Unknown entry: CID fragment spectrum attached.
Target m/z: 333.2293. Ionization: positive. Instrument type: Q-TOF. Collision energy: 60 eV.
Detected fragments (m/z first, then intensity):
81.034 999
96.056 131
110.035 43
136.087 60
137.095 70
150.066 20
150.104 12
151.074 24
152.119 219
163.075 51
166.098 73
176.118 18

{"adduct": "[M+H]+", "neutral_mass": "332.2212", "formula": "C18H28N4O2", "groups": "urea; furan; pyrazole", "smiles": "CN(Cc1ccoc1)C(=O)Nc1cc(C(C)(C)C)nn1C(C)(C)C"}
